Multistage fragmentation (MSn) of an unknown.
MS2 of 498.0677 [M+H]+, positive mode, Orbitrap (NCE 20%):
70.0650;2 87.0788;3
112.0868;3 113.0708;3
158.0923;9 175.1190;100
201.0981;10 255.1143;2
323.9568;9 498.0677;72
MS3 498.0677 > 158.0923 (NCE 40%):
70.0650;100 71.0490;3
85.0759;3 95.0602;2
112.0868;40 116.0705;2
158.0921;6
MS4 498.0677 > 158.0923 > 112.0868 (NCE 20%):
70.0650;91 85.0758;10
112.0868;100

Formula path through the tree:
C17H20N7O5S3+ -(C11H8N4O3S3)-> C6H12N3O2+ -(CH2O2)-> C5H10N3+
Provide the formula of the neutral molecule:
C17H19N7O5S3
What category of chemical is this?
Amino acids, peptides, and analogues
Output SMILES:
C(CCCN=C(N)N)(NC(=O)c1sccc1NS(=O)(=O)c1cccc2nsnc12)C(=O)O
